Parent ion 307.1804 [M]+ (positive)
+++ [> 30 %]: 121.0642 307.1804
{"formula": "C20H23N2O+", "precursor_ion": "C20H23N2O+", "name": "Lepidiline C", "smiles": "c1cccc(Cn2c[n+](Cc3cccc(OC)c3)c(C)c2C)c1", "instrument": "Orbitrap ID-X", "collision_energy": "20% (normalized)"}
